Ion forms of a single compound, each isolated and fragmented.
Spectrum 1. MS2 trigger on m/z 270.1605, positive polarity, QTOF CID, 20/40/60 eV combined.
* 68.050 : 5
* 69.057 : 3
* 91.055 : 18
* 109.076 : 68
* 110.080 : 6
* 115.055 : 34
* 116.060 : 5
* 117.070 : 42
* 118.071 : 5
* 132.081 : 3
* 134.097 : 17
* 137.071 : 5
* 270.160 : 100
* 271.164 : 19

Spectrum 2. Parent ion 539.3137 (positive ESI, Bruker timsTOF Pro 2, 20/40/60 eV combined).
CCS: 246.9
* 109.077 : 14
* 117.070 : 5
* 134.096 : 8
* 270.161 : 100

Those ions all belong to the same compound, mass 269.1532 from 270.1605 as [M+H]+, 269.1532 from 539.3137 as [2M+H]+.
FORMULA: C16H19N3O
FRAGMENTS: from the [M+H]+ precursor, 134.097 C9H12N+, 117.070 C9H9+, 115.055 C9H7+, 109.076 C6H9N2+, 91.055 C7H7+
SMILES: Cc1n[nH]c(C)c1CC(=O)N1Cc2ccccc2C1C
